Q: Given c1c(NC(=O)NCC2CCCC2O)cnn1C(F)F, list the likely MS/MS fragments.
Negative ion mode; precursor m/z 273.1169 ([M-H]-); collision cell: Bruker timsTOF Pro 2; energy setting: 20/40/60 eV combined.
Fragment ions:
m/z	65.0157	81.0332	92.0262	93.0338	95.0500	112.0313	132.0369	140.0697	273.1209
Abund	28	3	100	3	81	38	69	10	7
Ion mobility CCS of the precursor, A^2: 161.3
